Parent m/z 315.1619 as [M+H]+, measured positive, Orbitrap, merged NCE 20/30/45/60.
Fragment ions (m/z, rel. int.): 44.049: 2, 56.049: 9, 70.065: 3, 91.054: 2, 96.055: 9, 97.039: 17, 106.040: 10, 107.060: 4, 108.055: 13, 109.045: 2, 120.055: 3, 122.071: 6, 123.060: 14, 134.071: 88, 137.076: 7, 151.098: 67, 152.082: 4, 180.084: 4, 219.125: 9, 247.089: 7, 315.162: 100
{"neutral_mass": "314.1543", "precursor_ion": "C17H20FN4O+", "fragments": "151.098 C7H11N4+, 134.071 C7H8N3+, 97.039 C4H5N2O+", "formula": "C17H19FN4O", "rdbe": "10", "groups": "amide; benzene ring; pyrimidine; aryl fluoride", "smiles": "Cc1ccc(CCC(=O)N2CC(Nc3ncccn3)C2)cc1F"}
